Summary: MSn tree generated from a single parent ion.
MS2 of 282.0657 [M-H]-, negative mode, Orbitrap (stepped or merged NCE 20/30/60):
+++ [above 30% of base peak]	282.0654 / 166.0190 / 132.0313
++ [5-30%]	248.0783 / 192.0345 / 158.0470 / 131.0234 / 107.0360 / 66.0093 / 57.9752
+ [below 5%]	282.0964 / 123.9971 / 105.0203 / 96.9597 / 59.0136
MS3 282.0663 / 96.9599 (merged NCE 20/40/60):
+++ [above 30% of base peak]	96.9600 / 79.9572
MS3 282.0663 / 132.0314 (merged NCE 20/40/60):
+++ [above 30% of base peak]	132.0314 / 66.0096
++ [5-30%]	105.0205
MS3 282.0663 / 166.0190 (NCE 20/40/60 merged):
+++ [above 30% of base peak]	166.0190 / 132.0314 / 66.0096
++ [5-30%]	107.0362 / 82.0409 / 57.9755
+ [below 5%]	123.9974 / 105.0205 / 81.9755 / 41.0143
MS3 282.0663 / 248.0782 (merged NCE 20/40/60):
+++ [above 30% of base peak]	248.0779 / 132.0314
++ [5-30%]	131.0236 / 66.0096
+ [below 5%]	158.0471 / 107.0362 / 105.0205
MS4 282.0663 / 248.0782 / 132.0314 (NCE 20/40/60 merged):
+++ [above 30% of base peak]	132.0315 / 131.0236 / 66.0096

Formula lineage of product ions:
C10H12N5O3S-, minus C5H10O3S gives C5H2N5-
C10H12N5O3S-, minus C5H8O3 gives C5H4N5S-
C10H12N5O3S-, minus H2S gives C10H10N5O3-, minus C5H8O3 gives C5H2N5-
{"formula": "C10H13N5O3S", "smiles": "Nc1nc(S)c2ncn(C3CC(O)C(CO)O3)c2n1"}
